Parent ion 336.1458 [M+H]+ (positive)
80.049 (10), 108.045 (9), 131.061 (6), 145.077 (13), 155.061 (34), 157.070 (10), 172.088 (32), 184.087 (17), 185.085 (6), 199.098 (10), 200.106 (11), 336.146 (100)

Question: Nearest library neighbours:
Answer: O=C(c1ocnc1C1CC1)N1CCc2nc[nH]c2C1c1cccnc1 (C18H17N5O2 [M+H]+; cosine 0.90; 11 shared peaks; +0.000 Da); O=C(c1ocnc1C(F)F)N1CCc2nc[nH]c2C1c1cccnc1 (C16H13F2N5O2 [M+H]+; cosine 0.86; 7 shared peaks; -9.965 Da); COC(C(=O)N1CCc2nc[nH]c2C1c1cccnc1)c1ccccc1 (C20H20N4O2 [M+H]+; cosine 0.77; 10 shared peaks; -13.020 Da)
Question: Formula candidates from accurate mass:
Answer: C18H17N5O2 (+0.9 ppm), C10H18F5N5O2 (+1.4 ppm), C16H16F3N5 (+8.2 ppm), C15H27ClNO3P (-9.5 ppm); 48 CHNOPSFCl formulas within 10 ppm
Question: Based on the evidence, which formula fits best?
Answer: C18H17N5O2
Question: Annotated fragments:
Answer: 184.087 C11H10N3+; 172.088 C10H10N3+; 155.061 C10H7N2+; 145.077 C9H9N2+; 80.049 C5H6N+
Question: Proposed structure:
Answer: O=C(c1cnc(C2CC2)o1)N1CCc2nc[nH]c2C1c1cccnc1
Question: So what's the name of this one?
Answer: 3-[5-(2-cyclopropyl-1,3-oxazole-5-carbonyl)-3H,4H,5H,6H,7H-imidazo[4,5-c]pyridin-4-yl]pyridine
Question: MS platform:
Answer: Bruker timsTOF Pro 2
Question: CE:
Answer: 20/40/60 eV combined
Question: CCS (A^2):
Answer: 185.3
